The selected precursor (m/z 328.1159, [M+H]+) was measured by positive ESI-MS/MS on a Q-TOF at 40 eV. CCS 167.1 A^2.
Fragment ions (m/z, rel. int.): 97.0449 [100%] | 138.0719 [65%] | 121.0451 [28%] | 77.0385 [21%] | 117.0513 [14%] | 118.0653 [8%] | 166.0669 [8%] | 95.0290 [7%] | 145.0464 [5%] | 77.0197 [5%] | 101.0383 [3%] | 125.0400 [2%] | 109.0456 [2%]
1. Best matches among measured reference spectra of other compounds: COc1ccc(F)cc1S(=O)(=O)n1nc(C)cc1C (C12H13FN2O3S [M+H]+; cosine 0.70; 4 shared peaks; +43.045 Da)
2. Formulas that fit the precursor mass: C16H16F3NO3 (+1.2 ppm), C13H21Cl2F2N3 (+1.7 ppm), C14H13N7O3 (+1.9 ppm), C10H18F5NO5 (-5.8 ppm), C22H14FNO (+8.2 ppm); 54 CHNOPSFCl formulas within 10 ppm
3. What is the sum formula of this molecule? C16H16F3NO3
4. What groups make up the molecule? carboxylic acid; amide; benzene ring; aryl fluoride
5. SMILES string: C1C(C(=O)NCC(C(=O)O)c2ccc(F)cc2)CC12CC2(F)F
6. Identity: 3-({1,1-difluorospiro[2.3]hexan-5-yl}formamido)-2-(4-fluorophenyl)propanoic acid
